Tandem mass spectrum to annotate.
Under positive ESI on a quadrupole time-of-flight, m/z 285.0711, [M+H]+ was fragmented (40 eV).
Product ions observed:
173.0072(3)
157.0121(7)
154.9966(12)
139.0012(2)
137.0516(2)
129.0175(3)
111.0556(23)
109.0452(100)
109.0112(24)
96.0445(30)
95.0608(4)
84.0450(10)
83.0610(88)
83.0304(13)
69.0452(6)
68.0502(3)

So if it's [M+H]+, the molecule itself is 285.0711 - 1.0073 = 284.0638 Da.
Of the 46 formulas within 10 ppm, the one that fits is C12H13FN2O3S (+2.6 ppm, RDBE 7).
Going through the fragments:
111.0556 C5H7N2O+, loss of C7H7FO2S
109.0452 C7H6F+, loss of C5H8N2O3S; fluorobenzyl
109.0112 C6H5S+, loss of C6H9FN2O3
96.0445 C5H6NO+, loss of C7H8FNO2S
83.0610 C4H7N2+, loss of C8H7FO3S
Taken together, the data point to Cc1ncoc1CNS(=O)(=O)c1cccc(F)c1C (C12H13FN2O3S).
